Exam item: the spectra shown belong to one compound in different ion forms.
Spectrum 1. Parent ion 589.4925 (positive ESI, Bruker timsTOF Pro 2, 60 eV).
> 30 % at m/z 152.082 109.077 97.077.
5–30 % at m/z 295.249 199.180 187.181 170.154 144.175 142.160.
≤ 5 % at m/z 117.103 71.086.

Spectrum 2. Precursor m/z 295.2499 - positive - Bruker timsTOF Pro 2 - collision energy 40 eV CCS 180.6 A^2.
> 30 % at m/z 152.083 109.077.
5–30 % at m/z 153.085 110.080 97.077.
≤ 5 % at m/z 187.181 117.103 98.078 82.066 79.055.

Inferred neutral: 294.2426 from 589.4925 as [2M+H]+; 294.2426 from 295.2499 as [M+H]+
{"formula": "C16H30N4O", "fragments": "from the [M+H]+ precursor, 152.083 C7H10N3O+, 109.077 C6H9N2+, 97.077 C5H9N2+", "smiles": "Cc1n[nH]c(C)c1CNC(=O)N(CC(C)C)CC(C)(C)C"}
